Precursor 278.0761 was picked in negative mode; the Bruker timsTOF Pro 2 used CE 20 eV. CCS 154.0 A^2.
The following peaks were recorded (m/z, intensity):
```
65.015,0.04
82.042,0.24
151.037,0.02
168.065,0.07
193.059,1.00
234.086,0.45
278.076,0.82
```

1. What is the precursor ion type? [M-H]-
2. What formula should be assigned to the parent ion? C10H11F3N3O3-
3. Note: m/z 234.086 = C9H11F3N3O-
4. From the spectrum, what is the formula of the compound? C10H12F3N3O3
5. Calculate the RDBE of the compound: 5
6. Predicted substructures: carboxylic acid; amide; pyrazole; trifluoromethyl
7. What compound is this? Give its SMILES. CC(C)(CC(=O)Nc1cc(C(=O)O)[nH]n1)C(F)(F)F
